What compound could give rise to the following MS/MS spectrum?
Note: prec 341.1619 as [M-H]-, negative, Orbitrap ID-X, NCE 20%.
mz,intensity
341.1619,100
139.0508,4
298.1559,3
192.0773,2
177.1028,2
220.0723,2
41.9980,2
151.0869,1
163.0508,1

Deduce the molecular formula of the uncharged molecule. C18H22N4O3. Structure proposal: Cc1cc(C)cc(NC(=O)CN2CCC(c3cc(=O)[nH]c(=O)[nH]3)C2)c1.
